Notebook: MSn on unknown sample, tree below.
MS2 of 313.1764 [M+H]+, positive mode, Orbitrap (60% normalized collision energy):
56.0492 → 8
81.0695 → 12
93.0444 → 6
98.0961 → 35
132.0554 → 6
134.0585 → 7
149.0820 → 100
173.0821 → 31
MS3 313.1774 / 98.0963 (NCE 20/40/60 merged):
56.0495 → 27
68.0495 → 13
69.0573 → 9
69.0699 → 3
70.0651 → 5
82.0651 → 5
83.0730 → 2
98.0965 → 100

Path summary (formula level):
C16H21N6O+, minus C10H9N5O gives C6H12N+
FORMULA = C16H20N6O
CLASS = Piperidines / N-acylpiperidines
SMILES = CC1CCN(C(=O)CC#N)CC1N(C)c1ncnc2[nH]ccc12
NAME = Tofacitinib
